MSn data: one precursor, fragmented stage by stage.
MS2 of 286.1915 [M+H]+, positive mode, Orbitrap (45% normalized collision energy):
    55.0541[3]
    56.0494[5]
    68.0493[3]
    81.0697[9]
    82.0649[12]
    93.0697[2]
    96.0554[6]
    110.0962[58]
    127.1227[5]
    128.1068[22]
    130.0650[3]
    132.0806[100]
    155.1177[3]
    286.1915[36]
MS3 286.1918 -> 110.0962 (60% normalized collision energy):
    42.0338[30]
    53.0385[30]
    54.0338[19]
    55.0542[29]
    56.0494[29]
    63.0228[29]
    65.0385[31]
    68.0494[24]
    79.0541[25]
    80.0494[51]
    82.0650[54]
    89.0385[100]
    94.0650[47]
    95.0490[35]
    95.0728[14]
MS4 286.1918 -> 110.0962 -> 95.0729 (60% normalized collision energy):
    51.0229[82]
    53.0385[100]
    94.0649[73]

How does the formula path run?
C17H24N3O+ -(C10H12N2O)-> C7H12N+ -(CH3)-> C6H9N+
Question: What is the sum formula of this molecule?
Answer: C17H23N3O
Question: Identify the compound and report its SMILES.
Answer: O=C(NC1CN2CCC1CC2)C1CCNc2ccccc21
